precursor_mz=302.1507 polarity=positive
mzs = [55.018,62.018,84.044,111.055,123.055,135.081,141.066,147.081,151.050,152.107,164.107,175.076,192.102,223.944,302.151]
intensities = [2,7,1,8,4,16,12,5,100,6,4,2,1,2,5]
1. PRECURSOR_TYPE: [M+H]+
2. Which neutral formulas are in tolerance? C16H19N3O3 (+2.6 ppm), C13H26ClF2NS (-2.8 ppm), C15H24ClNO3 (-3.5 ppm); 14 CHNOPSFCl formulas within 5 ppm
3. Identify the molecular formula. C16H19N3O3
4. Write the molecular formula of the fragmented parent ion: C16H20N3O3+
5. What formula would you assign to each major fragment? 152.107 C9H14NO+; 151.050 C7H7N2O2+; 147.081 C10H11O+; 135.081 C9H11O+; 111.055 C5H7N2O+
6. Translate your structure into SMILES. COc1ccccc1CCNC(=O)Cn1cnc(C)cc1=O
7. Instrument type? Orbitrap ID-X
8. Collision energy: NCE 30
